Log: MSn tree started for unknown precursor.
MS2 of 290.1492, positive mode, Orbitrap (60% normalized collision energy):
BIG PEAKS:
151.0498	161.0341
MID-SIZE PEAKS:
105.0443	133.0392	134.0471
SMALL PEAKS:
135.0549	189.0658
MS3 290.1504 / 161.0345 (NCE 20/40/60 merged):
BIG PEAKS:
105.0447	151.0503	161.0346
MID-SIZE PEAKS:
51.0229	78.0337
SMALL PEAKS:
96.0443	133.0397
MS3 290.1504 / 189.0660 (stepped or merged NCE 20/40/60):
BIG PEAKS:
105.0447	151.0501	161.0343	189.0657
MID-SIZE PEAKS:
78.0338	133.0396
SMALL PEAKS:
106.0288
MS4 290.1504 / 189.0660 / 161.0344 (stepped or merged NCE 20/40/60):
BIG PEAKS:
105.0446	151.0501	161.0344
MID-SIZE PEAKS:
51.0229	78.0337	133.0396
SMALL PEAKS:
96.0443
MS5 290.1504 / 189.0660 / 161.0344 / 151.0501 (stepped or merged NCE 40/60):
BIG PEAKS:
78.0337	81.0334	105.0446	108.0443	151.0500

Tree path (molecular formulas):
C15H20N3O3+, minus C7H15NO gives C8H5N2O2+
C15H20N3O3+, minus C5H11NO gives C10H9N2O2+, minus C2H4 gives C8H5N2O2+
Adduct	[M+H]+
Formula	C15H19N3O3
Smiles	CCOc1nc2ccc(C(=O)NCC3CCCO3)cc2[nH]1
